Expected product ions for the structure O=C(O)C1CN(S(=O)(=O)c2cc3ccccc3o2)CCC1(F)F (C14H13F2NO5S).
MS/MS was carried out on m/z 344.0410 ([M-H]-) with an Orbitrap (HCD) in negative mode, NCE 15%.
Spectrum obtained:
above 30% of base peak: 300.051 [C13H12F2NO3S-] | 5-30%: 164.018 [C5H7FNO2S-] 280.045 [C13H11FNO3S-] 344.041 [C14H12F2NO5S-] | below 5%: 62.988
